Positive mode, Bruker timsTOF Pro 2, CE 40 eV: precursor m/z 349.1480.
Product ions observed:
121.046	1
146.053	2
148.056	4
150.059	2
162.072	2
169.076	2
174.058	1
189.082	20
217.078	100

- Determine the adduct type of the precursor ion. [M+H]+
- What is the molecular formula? C17H18F2N4O2
- Key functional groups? amide, benzene ring, pyrrolidine, pyrazole, aryl fluoride
- Which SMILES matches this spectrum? Cc1cc(C)n(-c2ccc(C(=O)N3CC(F)CC3C(N)=O)cc2F)n1
